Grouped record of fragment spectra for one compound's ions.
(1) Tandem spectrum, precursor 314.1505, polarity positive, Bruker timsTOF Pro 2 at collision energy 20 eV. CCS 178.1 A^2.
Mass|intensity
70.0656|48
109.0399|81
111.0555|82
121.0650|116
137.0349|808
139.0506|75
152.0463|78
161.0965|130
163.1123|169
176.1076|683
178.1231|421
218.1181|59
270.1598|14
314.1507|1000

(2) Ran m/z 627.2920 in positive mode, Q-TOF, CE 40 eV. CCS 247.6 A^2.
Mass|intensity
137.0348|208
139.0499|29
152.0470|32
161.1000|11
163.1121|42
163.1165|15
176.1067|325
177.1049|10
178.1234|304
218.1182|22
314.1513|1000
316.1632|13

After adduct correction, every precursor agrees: 313.1432 from 314.1505 as [M+H]+; 313.1424 from 627.2920 as [2M+H]+.
Formula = C17H19N3O3
Fragments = from the [2M+H]+ precursor, 314.1513 C17H20N3O3+; 178.1234 C11H16NO+; 176.1067 C11H14NO+; 163.1121 C11H15O+; 137.0348 C6H5N2O2+
Smiles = COc1ccc(C2CCCN2C(=O)Cn2cccnc2=O)cc1
